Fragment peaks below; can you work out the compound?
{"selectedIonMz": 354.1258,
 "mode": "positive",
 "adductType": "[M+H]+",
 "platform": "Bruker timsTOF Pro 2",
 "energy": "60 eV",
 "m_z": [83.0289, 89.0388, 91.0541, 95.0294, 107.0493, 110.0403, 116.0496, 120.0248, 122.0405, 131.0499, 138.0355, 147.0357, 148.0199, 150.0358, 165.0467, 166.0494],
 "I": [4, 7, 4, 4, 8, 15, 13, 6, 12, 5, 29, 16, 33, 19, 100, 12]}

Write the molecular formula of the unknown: C19H16FN3O3. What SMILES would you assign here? N#CCc1ccc(OCC(O)Cn2cnc3cc(F)ccc3c2=O)cc1.
